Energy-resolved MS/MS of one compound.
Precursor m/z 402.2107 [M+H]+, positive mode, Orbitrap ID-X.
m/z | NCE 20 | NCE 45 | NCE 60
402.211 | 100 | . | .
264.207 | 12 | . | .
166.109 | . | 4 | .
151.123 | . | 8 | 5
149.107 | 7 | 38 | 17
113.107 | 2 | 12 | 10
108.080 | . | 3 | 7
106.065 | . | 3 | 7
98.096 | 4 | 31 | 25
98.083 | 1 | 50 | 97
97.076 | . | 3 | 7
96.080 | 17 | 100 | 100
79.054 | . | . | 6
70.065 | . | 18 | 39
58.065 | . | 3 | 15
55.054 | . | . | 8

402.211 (C18H27F3N5O2+) dominates at low energy and 96.080 (C6H10N+) at high energy.
1. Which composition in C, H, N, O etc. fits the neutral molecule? C18H26F3N5O2
2. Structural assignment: CN1CCN(CC#CCOC2CCN(Cc3nnc(C(F)(F)F)o3)CC2)CC1
